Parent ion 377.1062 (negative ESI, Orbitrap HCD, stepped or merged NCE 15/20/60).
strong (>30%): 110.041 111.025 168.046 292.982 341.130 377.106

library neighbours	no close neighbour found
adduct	[M+Cl]-
neutral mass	342.1380
candidate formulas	C12H16F2N8O2 (+1.1 ppm), C9H17F3N8O3 (-2.3 ppm), C19H19FN2O3 (-3.4 ppm); 35 CHNOPSFCl formulas within 5 ppm
formula	C19H19FN2O3
neutral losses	ClH (hydrogen chloride) to 341.130
smiles	O=C(COc1ccc(F)cc1)NC1CCC(=O)NC1c1ccccc1
